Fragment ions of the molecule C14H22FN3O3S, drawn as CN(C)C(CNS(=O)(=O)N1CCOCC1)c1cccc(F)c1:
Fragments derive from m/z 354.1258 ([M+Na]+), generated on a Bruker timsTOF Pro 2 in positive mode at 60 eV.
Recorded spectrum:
- BIG PEAKS (over 30%): 130.0657; 132.0812
- MID-SIZE PEAKS (5 to 30%): 83.0298; 105.0705; 115.0546; 117.0578; 139.0195
- SMALL PEAKS (up to 5%): 85.0401
CCS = 175.8
